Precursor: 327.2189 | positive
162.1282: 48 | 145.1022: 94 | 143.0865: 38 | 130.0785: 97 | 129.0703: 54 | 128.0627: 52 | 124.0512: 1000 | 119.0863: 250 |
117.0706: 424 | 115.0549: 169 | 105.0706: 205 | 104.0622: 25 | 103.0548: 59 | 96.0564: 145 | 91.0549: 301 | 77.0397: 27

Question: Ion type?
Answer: [M+H]+
Question: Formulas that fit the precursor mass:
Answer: C17H31N2O2P (-2.1 ppm), C18H31ClN2O (-2.7 ppm), C19H26N4O (+2.9 ppm), C14H26F4N4 (+6.9 ppm), C12H23FN10 (+7.7 ppm); 19 CHNOPSFCl formulas within 10 ppm
Question: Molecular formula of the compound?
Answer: C19H26N4O
Question: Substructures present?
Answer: urea, benzene ring, pyrazole
Question: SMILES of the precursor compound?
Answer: Cc1cc(NC(=O)N2CCCc3ccccc3CC2)nn1C(C)C
Question: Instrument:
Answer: Bruker timsTOF Pro 2
Question: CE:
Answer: 60 eV
Question: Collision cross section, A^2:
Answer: 178.0
